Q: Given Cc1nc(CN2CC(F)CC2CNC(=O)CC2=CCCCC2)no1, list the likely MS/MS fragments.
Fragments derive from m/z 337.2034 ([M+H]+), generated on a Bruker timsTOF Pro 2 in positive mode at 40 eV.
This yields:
91.0546 100
94.0654 84
95.0858 84
111.0921 43
114.0716 73
131.0982 58
135.0444 48
190.1224 45
CCS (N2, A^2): 182.3
